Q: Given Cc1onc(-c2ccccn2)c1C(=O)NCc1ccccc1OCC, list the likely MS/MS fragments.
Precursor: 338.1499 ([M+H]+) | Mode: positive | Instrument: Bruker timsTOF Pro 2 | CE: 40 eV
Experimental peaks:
+++ [30-100%]: 187.0512 [C10H7N2O2+],145.0405 [C8H5N2O+],135.0814 [C9H11O+],91.0551 [C7H7+]
++ [5-30%]: 117.0709 [C9H9+],117.0453 [C7H5N2+],107.0865 [C8H11+],107.0499 [C7H7O+],105.0708 [C8H9+],78.0348 [C5H4N+]
+ [0-5%]: 115.0553 [C9H7+],79.0555 [C6H7+]
Collision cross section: 178.6
